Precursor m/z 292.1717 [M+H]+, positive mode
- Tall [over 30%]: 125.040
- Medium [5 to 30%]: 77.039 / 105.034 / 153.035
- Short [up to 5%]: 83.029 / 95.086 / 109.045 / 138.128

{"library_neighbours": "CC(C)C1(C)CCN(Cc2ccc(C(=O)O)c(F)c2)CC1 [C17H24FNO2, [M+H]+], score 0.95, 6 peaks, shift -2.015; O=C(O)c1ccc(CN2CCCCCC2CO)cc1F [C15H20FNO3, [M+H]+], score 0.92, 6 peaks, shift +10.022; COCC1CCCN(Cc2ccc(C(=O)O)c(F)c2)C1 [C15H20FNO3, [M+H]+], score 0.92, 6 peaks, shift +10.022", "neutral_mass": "291.1635", "formula": "C17H22FNO2", "fragments": "153.035 C8H6FO2+; 125.040 C7H6FO+; 105.034 C7H5O+; 77.039 C6H5+", "diagnostic_ions": "109.045 = fluorobenzyl, 105.034 = benzoyl, 77.039 = phenyl", "smiles": "O=C(O)c1ccc(CN2CCC3(CCCCC3)C2)cc1F", "name": "4-({2-azaspiro[4.5]decan-2-yl}methyl)-2-fluorobenzoic acid", "instrument": "Bruker timsTOF Pro 2", "collision_energy": "60 eV", "ccs": "174.6"}
